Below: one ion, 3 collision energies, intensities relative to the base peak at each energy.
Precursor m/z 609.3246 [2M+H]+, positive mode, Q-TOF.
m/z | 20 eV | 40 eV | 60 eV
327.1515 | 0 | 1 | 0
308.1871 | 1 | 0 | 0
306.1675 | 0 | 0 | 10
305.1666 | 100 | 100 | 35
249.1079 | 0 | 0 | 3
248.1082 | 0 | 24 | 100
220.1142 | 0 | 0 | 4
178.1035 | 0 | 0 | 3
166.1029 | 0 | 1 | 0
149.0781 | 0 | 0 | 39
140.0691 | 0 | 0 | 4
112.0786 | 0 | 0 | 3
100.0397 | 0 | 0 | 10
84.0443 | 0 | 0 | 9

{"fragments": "248.1082 C14H15FNO2+; 100.0397 C4H6NO2+", "formula": "C17H21FN2O2", "smiles": "CCN1CC(C(=O)N2CCCC2c2cccc(F)c2)CC1=O", "name": "1-ethyl-4-[2-(3-fluorophenyl)pyrrolidine-1-carbonyl]pyrrolidin-2-one"}
